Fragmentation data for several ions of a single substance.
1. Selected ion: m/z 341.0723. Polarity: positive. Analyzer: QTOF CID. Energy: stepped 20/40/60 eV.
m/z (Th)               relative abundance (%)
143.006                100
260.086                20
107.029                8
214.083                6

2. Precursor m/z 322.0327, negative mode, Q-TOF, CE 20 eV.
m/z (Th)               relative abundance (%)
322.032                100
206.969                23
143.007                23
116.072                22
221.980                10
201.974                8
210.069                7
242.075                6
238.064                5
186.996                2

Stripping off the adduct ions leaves 323.0385 from 341.0723 as [M+NH4]+; 323.0400 from 322.0327 as [M-H]-.
Which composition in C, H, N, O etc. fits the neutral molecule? C12H15ClFNO4S
For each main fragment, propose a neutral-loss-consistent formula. from the [M+NH4]+ precursor, 143.006 C7H5ClF+, 107.029 C7H4F+
Q: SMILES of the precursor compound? CC(C)C(NS(=O)(=O)Cc1cc(Cl)ccc1F)C(=O)O
